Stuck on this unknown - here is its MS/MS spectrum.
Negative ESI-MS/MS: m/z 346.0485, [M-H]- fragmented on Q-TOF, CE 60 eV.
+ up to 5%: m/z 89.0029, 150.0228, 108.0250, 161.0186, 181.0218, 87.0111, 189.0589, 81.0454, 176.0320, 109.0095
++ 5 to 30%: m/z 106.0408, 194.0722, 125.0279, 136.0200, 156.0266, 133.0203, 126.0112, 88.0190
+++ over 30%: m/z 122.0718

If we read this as [M-H]-, the neutral should be 346.0485 + 1.0073 = 347.0558 Da.
Taking C13H12F3N3O3S from the 111 candidates at 10 ppm (+1.8 ppm error, RDBE 8).
Reading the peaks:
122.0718 C6H8N3-, loss of C7H3F3O3S
106.0408 C5H4N3-, loss of C8H7F3O3S
89.0029 C6HO-, loss of C7H10F3N3O2S
88.0190 C6H2N-, loss of C7H9F3N2O3S
Possible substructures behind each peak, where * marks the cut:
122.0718 *Nc1nc(C)cc(C)n1
Hence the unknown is Cc1cc(C)nc(NS(=O)(=O)c2ccc(OC(F)F)c(F)c2)n1, corresponding to C13H12F3N3O3S.
